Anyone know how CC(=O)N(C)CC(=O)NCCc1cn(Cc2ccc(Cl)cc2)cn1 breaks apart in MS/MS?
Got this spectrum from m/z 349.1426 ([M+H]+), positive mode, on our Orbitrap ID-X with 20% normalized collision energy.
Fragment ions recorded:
**WEAK, 0-5%** 44.0495 [C2H6N+] 219.0687 [C12H12ClN2+] 246.0796 [C13H13ClN3+] 307.1323 [C15H20ClN4O+]
**MEDIUM, 5-30%** 86.0599 [C4H8NO+] 331.1320 [C17H20ClN4O+]
**STRONG, 30-100%** 114.0548 [C5H8NO2+] 236.0950 [C12H15ClN3+] 349.1423 [C17H22ClN4O2+]
